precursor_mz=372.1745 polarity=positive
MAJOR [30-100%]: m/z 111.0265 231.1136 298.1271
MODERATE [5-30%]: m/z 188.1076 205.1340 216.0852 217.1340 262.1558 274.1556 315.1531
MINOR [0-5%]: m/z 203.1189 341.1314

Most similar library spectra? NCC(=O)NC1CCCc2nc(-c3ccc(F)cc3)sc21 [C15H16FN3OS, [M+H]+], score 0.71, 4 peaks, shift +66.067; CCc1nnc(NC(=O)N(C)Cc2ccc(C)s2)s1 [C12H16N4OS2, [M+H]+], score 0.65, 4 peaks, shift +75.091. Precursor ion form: [M+H]+. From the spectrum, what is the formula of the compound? C20H25N3O2S. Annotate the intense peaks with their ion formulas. 274.1556 C15H20N3O2+; 231.1136 C13H15N2O2+; 205.1340 C12H17N2O+; 188.1076 C12H14NO+; 111.0265 C6H7S+. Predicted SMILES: Cc1ccsc1CN(C)C(=O)NCc1cccc(NC(=O)C2CCC2)c1. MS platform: Bruker timsTOF Pro 2. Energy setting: 20 eV. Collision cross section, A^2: 186.1.
